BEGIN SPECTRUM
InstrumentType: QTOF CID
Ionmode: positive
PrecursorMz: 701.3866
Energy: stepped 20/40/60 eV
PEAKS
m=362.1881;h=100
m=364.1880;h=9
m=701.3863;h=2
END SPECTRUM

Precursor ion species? [2M+Na]+. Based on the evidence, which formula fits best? C17H29N3O2S. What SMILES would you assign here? CCc1nc(CNC(=O)NCC2CCCOC2C(C)(C)C)cs1.
